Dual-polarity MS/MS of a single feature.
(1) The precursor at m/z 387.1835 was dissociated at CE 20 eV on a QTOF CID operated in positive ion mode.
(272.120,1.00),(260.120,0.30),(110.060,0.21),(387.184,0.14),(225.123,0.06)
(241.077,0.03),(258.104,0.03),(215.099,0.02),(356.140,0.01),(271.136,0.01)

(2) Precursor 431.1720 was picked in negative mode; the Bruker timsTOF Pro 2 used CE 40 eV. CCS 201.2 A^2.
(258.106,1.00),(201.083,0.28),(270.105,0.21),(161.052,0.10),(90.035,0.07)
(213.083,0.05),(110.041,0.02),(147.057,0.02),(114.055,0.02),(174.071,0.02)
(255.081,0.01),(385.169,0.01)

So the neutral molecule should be 386.1762 from 387.1835 as [M+H]+, 386.1738 from 431.1720 as [M+HCOO]-.
{"formula": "C20H23FN4O3", "fragments": "from the [M+H]+ precursor, 272.120 C15H15FN3O+, 260.120 C14H15FN3O+, 241.077 C14H10FN2O+, 225.123 C11H17N2O3+, 110.060 C6H8NO+", "smiles": "CN1C(=O)CC(CNC(=O)C2CCOC2)C1c1cnn(-c2ccc(F)cc2)c1"}
